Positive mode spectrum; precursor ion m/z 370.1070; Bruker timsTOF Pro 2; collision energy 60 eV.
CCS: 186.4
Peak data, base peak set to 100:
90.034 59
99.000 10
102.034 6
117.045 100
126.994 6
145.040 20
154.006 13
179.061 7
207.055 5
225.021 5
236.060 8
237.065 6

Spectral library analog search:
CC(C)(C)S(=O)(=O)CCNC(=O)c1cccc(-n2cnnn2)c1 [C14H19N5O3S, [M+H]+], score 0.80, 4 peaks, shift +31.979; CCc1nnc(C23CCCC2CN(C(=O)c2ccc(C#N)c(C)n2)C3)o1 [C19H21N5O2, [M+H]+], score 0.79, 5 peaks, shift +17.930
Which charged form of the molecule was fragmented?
[M+H]+
Formula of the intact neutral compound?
C18H16ClN5O2
Resolved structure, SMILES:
c1ccc2c(c1Cl)OC(CC)CN2C(=O)c1cccc(-n2cnnn2)c1
